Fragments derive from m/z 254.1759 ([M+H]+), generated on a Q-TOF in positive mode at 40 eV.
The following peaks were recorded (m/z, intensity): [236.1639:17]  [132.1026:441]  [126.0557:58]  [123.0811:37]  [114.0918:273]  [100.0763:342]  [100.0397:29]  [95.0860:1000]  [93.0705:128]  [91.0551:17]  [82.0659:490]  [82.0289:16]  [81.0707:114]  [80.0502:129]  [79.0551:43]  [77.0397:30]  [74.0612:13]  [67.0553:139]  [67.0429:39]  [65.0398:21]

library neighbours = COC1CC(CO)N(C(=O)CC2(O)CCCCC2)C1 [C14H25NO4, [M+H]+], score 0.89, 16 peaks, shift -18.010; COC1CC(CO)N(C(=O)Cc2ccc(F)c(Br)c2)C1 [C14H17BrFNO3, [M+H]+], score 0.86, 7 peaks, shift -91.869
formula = C14H23NO3
precursor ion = C14H24NO3+
fragments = 132.1026 C6H14NO2+; 114.0918 C6H12NO+; 100.0763 C5H10NO+; 95.0860 C7H11+; 93.0705 C7H9+; 82.0659 C5H8N+; 80.0502 C5H6N+; 67.0553 C5H7+
rdbe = 4
groups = amide; alcohol; methoxy; pyrrolidine
smiles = COC1CC(CO)N(C(=O)CC2=CCCCC2)C1
name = 2-(cyclohex-1-en-1-yl)-1-[(2S,4S)-2-(hydroxymethyl)-4-methoxypyrrolidin-1-yl]ethan-1-one
